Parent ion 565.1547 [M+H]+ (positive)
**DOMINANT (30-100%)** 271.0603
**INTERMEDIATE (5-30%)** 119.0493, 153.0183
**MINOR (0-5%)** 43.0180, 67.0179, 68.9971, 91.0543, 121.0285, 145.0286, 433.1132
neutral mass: 564.1479
formula: C26H28O14
diagnostic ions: 153.0183 = flavonoid A-ring RDA ion (1,3A+)
class: Phenylpropanoids and polyketides > Flavonoids > Flavonoid glycosides
np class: Shikimates and Phenylpropanoids > Flavonoids
name: apiin
smiles: O=c1cc(-c2ccc(O)cc2)oc2cc(OC3OC(CO)C(O)C(O)C3OC3OCC(O)(CO)C3O)cc(O)c12
reported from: Petroselinum crispum, Linum salsoloides and 3 more
instrument: Orbitrap ID-X, MSn scans merged into one pseudo-MS2
collision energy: NCE 20/30/40/60 merged
